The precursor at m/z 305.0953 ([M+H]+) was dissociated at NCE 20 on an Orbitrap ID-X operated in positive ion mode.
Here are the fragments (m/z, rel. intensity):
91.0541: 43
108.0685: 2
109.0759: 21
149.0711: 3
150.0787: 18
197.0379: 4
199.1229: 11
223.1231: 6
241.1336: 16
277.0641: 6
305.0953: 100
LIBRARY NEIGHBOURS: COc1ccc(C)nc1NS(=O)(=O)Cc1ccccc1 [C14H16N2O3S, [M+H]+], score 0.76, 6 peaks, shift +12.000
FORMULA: C15H16N2O3S
FRAGMENTS: 197.0379 C8H9N2O2S+, 150.0787 C8H10N2O+, 109.0759 C6H9N2+, 91.0541 C7H7+
DIAGNOSTIC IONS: 91.0541 = benzyl/tropylium
SMILES: Cc1ccnc(NC(=O)CS(=O)(=O)Cc2ccccc2)c1
NAME: N-(4-Methyl-pyridin-2-yl)-2-phenylmethanesulfonyl-acetamide
